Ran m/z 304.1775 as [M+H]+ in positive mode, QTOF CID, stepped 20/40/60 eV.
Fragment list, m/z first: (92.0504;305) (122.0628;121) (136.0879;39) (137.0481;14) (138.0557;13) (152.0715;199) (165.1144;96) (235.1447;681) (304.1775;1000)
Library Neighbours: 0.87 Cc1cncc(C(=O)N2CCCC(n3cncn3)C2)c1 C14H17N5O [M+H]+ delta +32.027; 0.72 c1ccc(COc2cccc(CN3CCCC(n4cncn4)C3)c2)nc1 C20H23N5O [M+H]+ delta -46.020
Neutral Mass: 303.1695
Candidate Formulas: C15H21N5O2 (+2.3 ppm), C10H22ClN9 (+5.1 ppm), C10H19F2N9 (-9.6 ppm); 14 CHNOPSFCl formulas within 10 ppm
Formula: C15H21N5O2
Fragments: 235.1447 C13H19N2O2+; 165.1144 C8H13N4+; 152.0715 C8H10NO2+; 136.0879 C7H10N3+; 92.0504 C6H6N+
Smiles: C1(c2nc[nH]n2)CCCCN1Cc1nccc(OC)c1OC
